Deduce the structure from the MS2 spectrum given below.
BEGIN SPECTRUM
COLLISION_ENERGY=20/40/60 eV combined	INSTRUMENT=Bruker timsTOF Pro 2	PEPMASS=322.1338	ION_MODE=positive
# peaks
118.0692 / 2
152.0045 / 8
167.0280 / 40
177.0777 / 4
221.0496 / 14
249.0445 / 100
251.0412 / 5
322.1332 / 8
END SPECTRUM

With [M+H]+ as the ion type, we get M = 322.1338 - 1.0073 = 321.1265.
Accurate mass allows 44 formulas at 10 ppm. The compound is C14H19N5O2S (+1.8 ppm, 8 rings plus double bonds).
With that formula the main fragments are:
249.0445 C10H9N4O2S+, loss of diethylamine (C4H11N)
221.0496 C9H9N4OS+, loss of C5H11NO
177.0777 C8H9N4O+, loss of C6H11NOS
Putative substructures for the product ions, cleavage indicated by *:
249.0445 *C(=O)CSc1nncn1-c1ccc(OC)nc1
221.0496 *CSc1nncn1-c1ccc(OC)nc1
177.0777 *c1nncn1-c1ccc(OC)nc1
Taken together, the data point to CCN(CC)C(=O)CSc1nncn1-c1ccc(OC)nc1 (C14H19N5O2S).
